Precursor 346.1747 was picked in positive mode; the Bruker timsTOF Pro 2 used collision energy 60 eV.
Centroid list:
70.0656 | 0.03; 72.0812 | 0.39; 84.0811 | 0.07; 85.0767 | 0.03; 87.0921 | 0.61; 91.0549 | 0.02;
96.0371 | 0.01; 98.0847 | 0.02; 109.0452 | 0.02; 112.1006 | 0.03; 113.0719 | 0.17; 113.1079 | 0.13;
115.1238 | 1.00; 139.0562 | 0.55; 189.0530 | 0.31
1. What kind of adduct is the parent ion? [M+H]+
2. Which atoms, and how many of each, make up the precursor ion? C16H23F3N3O2+
3. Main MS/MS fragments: 115.1238 C6H15N2+, 87.0921 C4H11N2+, 72.0812 C4H10N+
4. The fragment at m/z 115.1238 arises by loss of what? C10H8F3NO2
5. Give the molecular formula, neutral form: C16H22F3N3O2
6. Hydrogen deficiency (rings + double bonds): 6
7. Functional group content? methoxy, tertiary amine, urea, benzene ring, trifluoromethyl
8. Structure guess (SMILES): COc1ccc(C(NC(=O)N2CCCN(C)CC2)C(F)(F)F)cc1
